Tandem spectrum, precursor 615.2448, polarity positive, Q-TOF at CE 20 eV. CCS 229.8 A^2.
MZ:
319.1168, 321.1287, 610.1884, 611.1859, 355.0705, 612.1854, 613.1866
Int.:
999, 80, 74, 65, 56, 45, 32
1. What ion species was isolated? [2M+Na]+
2. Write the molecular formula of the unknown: C16H16N4O2
3. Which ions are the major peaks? 319.1168 C16H16N4NaO2+
